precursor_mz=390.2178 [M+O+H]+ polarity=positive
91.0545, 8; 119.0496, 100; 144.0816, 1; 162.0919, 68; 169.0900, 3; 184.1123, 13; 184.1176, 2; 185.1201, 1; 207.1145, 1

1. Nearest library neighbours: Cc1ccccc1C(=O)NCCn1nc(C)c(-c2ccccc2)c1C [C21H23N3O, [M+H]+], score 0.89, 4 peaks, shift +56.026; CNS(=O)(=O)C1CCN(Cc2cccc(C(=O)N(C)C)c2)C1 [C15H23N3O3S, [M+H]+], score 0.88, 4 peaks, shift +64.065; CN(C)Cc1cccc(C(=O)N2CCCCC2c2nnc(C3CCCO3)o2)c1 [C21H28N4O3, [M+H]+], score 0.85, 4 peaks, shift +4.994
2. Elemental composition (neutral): C24H27N3O
3. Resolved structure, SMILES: Cc1[nH]c2ccccc2c1C1=CCN(Cc2cccc(C(=O)N(C)C)c2)CC1
4. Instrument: Bruker timsTOF Pro 2
5. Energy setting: 40 eV
6. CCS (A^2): 204.2
